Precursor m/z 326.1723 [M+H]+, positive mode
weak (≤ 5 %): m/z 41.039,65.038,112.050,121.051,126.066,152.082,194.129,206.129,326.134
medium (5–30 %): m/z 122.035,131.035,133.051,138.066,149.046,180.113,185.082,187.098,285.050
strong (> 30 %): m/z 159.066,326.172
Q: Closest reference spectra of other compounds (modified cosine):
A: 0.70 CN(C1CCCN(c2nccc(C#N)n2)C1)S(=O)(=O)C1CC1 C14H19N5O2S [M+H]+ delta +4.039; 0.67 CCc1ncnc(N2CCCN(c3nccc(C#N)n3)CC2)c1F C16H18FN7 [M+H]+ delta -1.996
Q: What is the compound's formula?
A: C16H19N7O
Q: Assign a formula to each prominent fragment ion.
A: 185.082 C10H9N4+, 180.113 C9H14N3O+, 159.066 C8H7N4+, 133.051 C6H5N4+, 122.035 C5H4N3O+
Q: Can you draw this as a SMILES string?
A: Cn1nc(C2CCN(c3nccc(C#N)n3)CC2)n(C2CC2)c1=O
Q: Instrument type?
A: Orbitrap ID-X
Q: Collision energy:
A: NCE 20/30/45/60 merged
